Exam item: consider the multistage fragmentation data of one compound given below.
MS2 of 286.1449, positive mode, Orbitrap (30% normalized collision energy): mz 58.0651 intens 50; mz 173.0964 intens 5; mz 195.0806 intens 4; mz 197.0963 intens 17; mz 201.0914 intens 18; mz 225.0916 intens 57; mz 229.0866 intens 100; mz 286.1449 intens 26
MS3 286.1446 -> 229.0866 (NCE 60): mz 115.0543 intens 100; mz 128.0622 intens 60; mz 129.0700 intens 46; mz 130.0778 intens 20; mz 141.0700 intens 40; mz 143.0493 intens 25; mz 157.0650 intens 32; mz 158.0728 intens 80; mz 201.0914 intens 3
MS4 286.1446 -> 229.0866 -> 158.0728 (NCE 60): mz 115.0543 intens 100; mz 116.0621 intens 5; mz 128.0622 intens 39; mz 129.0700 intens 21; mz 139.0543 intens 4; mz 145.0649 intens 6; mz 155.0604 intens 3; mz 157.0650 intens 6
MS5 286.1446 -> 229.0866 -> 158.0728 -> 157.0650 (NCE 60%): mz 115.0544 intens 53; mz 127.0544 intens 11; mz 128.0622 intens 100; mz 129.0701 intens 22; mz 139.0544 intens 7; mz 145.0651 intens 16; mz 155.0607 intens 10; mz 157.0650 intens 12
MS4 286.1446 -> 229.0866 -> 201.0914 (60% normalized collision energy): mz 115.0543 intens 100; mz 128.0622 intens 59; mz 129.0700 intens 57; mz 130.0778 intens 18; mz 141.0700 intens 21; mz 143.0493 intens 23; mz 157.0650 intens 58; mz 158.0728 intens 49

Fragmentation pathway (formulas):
C17H20NO3+ -(C3H7N)-> C14H13O3+ -(C3H3O2)-> C11H10O+ -(H)-> C11H9O+
C17H20NO3+ -(C3H7N)-> C14H13O3+ -(CO)-> C13H13O2+
ADDUCT: [M+H]+
FORMULA: C17H19NO3
CLASS: Galanthamine-type amaryllidaceae alkaloids
NAME: Galanthaminone
SMILES: O1c2c(OC)ccc3c2C2(C=CC(=O)CC12)CCN(C)C3
